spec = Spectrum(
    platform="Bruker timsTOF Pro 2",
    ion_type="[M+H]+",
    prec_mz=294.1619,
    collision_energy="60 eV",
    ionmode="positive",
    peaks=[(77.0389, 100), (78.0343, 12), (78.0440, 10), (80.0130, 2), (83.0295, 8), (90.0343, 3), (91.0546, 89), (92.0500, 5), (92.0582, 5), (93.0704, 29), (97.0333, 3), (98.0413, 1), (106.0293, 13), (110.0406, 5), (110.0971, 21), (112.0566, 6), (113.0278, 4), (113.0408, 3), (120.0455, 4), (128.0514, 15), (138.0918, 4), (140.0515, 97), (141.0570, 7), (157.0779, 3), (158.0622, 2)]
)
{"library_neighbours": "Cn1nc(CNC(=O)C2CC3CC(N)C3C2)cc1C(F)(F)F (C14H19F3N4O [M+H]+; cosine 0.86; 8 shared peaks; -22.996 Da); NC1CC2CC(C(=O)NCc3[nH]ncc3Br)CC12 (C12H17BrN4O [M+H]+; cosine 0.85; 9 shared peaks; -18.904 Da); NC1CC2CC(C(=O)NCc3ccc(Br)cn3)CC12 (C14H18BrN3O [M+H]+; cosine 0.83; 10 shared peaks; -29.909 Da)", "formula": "C15H20FN3O2", "smiles": "COc1ccnc(CNC(=O)C2CC3CC(N)C3C2)c1F", "name": "6-amino-N-[(3-fluoro-4-methoxypyridin-2-yl)methyl]bicyclo[3.2.0]heptane-3-carboxamide"}
